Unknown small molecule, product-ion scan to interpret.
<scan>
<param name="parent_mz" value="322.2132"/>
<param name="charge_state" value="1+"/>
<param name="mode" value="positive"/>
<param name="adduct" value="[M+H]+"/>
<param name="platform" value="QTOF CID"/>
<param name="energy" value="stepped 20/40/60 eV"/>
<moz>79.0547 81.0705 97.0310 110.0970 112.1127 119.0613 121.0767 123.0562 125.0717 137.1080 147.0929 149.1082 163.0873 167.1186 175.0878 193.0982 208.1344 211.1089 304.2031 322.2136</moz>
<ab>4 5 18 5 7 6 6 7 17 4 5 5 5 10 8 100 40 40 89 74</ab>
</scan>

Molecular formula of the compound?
C17H27N3O3
Which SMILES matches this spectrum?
CCn1ccnc1C1OCCC1C(=O)N(C)CC1(O)CCCC1
